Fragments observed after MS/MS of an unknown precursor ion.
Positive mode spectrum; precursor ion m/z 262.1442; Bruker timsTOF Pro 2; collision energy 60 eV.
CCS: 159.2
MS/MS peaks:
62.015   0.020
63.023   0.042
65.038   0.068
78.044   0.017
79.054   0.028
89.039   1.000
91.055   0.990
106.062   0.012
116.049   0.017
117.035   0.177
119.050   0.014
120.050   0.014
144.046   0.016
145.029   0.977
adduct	[M+H]+
formula	C15H19NO3
smiles	CCC(C)(CCO)NC(=O)c1coc2ccccc12
